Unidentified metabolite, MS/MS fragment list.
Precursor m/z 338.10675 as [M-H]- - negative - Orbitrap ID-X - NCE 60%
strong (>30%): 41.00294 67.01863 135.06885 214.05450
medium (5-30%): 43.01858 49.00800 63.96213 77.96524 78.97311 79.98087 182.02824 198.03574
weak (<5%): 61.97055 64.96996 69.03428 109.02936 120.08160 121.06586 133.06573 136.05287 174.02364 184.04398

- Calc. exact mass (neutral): 339.1140
- Annotate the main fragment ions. 214.05450 C9H12NO3S-, 67.01863 C4H3O-, 41.00294 C2HO-
- Product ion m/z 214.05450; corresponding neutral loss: C7H8O2
- Which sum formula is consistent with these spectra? C16H21NO5S
- Notes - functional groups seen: alcohol, methoxy, sulfonamide, benzene ring, furan
- Identify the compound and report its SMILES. COc1cc(C)c(C)cc1S(=O)(=O)NCCC(O)c1ccco1
